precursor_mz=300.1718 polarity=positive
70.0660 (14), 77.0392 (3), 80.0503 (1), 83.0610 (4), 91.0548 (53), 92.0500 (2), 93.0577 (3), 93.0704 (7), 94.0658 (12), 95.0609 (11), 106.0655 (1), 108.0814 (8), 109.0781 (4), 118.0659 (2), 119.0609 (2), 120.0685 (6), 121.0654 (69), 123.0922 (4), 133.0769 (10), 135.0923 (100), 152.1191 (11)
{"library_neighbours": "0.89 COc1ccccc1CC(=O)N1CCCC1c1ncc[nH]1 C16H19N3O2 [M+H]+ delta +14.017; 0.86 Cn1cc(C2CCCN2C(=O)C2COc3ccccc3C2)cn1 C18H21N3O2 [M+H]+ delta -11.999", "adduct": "[M+H]+", "neutral_mass": "299.1634", "candidate_formulas": "C16H26ClNO2 (-2.3 ppm), C17H21N3O2 (+3.8 ppm), C12H19F2N7 (-8.3 ppm), C14H22F5N (-9.1 ppm); 22 CHNOPSFCl formulas within 10 ppm", "formula": "C17H21N3O2", "smiles": "c1(OC)ccccc1CC(=O)N1CCCC1c1cnn(C)c1", "instrument": "Bruker timsTOF Pro 2", "collision_energy": "40 eV", "ccs": "167.0"}
